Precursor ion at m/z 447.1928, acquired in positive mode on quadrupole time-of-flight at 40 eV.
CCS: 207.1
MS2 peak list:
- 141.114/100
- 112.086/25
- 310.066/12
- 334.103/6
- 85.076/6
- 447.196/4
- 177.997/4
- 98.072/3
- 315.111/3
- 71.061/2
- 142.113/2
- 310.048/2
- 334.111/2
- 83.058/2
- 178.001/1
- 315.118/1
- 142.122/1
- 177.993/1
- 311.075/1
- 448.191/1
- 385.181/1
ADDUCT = [M+Na]+
FORMULA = C21H32N2O5S
FRAGMENTS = 141.114 C8H15NO+; 112.086 C7H12O+
NAME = 2-{3-[4-(azepane-1-sulfonyl)phenyl]propanamido}-4-methylpentanoic acid
SMILES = C(C)(C)CC(NC(=O)CCc1ccc(S(=O)(=O)N2CCCCCC2)cc1)C(=O)O
